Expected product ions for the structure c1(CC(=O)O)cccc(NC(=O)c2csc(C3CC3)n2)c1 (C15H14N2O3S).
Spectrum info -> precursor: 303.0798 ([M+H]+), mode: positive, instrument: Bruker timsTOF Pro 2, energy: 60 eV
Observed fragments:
intense [>30%]: 97.0113 124.0219 152.0171 80.0503
moderate [5-30%]: 84.9752 77.0395 106.0656 79.0552 83.9910 92.0501 84.0035
CCS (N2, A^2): 168.0
